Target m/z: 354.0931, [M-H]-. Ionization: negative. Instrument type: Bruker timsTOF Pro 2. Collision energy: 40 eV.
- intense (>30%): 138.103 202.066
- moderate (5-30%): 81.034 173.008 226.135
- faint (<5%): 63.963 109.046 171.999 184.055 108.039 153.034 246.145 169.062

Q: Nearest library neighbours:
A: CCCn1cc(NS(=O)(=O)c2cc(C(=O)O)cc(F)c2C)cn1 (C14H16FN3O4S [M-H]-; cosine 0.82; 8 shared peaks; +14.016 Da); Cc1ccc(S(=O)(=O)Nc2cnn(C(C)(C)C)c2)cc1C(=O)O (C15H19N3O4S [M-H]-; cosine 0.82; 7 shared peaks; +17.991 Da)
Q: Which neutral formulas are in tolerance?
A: C15H18FN3O4S (+0.5 ppm), C18H17F4NS (-4.0 ppm), C13H23FNO5PS (-4.2 ppm); 92 CHNOPSFCl formulas within 10 ppm
Q: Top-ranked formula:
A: C15H18FN3O4S
Q: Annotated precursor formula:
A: C15H17FN3O4S-
Q: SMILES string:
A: Cc1c(F)cc(C(=O)O)cc1S(=O)(=O)Nc1cnn(C(C)(C)C)c1
Q: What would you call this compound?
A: 3-[(1-tert-butyl-1H-pyrazol-4-yl)sulfamoyl]-5-fluoro-4-methylbenzoic acid
